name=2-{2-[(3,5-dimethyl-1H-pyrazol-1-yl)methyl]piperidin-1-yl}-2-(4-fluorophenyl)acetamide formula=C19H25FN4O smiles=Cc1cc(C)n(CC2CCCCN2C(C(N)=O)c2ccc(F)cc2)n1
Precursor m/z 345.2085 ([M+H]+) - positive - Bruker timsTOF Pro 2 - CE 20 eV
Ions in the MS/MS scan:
strong (>30%): 249.140 [C14H18FN2O+] 345.209 [C19H26FN4O+]
medium (5-30%): 126.092 [C7H12NO+] 194.166 204.119 [C13H15FN+] 300.187 [C18H23FN3+]
weak (<5%): 98.096 [C6H12N+] 124.056 [C7H7FN+] 152.051 [C8H7FNO+]
Ion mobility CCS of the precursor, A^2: 177.6
